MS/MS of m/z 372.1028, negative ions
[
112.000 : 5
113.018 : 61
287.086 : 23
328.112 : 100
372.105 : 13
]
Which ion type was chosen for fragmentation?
[M-H]-
Exact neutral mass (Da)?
373.1096
Based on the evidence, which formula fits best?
C18H19N3O4S
Fragmentation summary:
328.112 C17H18N3O2S-, 113.018 C4H5N2S-
Suggested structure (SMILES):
c1cc(C)c(C)c(N2CC(C(=O)NCc3nc(C(=O)O)cs3)CC2=O)c1
Instrument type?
Bruker timsTOF Pro 2
Which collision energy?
stepped 20/40/60 eV
Collision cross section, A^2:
201.5
